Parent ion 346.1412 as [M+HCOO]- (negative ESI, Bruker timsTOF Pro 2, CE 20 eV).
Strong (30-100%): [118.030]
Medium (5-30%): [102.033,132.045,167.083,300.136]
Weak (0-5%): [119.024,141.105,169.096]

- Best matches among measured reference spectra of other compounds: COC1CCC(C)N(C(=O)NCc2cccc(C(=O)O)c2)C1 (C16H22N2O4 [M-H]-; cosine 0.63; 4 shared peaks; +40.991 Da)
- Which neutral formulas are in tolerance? C16H19N3O3 (+1.2 ppm), C9H25ClN5O2P (-1.5 ppm), C14H16FN7 (-7.1 ppm), C14H18F3N3O (+9.3 ppm); 30 CHNOPSFCl formulas within 10 ppm
- Write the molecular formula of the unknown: C16H19N3O3
- What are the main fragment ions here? 300.136 C16H18N3O3-, 132.045 C8H6NO-, 118.030 C7H4NO-
- Annotated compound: 1-[2-(4-cyanophenoxy)acetyl]-6-methylpiperidine-3-carboxamide
- Best-matching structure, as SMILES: c1cc(C#N)ccc1OCC(=O)N1CC(C(N)=O)CCC1C
